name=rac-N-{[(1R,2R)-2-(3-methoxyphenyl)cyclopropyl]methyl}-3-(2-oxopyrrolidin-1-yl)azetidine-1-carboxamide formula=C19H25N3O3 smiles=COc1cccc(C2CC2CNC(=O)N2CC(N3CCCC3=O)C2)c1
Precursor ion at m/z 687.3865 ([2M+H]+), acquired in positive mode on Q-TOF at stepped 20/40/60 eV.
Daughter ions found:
dominant, 30-100% | 344.1967 [C19H26N3O3+]
intermediate, 5-30% | 124.0756 [C7H10NO+] 141.1028 [C7H13N2O+] 161.0963 [C11H13O+] 167.0832 [C8H11N2O2+] 184.1094 [C8H14N3O2+] 196.1090 [C9H14N3O2+]
minor, 0-5% | 86.0600 [C4H8NO+] 99.0572 [C4H7N2O+]
